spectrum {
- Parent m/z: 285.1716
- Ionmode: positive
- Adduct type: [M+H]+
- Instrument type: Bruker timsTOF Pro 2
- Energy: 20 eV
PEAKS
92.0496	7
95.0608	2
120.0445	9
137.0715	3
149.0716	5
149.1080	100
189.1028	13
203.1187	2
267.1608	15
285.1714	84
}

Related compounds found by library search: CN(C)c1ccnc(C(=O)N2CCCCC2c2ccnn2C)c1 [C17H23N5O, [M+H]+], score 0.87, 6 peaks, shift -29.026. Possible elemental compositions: C16H20N4O (+2.2 ppm), C12H25FO6 (+2.8 ppm), C14H25N2O2P (-3.7 ppm), C15H25ClN2O (-4.3 ppm), C15H24O5 (+6.9 ppm); 17 CHNOPSFCl formulas within 10 ppm. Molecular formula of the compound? C16H20N4O. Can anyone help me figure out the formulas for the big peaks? 267.1608 C16H19N4+, 189.1028 C11H13N2O+, 149.1080 C9H13N2+, 120.0445 C7H6NO+, 92.0496 C6H6N+. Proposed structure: Cc1cccc(C(=O)N2CCCCC2c2ccnn2C)n1.
